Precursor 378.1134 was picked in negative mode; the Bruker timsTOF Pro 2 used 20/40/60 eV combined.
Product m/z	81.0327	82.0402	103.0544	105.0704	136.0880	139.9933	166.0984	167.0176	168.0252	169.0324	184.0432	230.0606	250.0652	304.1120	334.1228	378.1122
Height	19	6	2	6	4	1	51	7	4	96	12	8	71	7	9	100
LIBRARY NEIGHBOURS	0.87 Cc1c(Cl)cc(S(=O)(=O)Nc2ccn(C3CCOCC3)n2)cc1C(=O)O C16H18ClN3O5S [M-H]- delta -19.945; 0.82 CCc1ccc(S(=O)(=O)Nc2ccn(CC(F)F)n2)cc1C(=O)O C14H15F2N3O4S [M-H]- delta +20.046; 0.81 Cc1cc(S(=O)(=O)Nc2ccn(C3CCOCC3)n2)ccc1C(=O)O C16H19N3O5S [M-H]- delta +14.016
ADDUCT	[M-H]-
CANDIDATE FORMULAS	C17H21N3O5S (+1.3 ppm), C10H18FN9O4S (+5.3 ppm), C14H25N3O5S2 (-7.6 ppm); 121 CHNOPSFCl formulas within 10 ppm
FORMULA	C17H21N3O5S
FRAGMENTS	250.0652 C11H12N3O2S-; 169.0324 C8H9O2S-; 166.0984 C8H12N3O-
GROUPS	carboxylic acid; sulfonamide; benzene ring; pyrazole
SMILES	CCc1ccc(S(=O)(=O)Nc2ccn(C3CCOCC3)n2)cc1C(=O)O
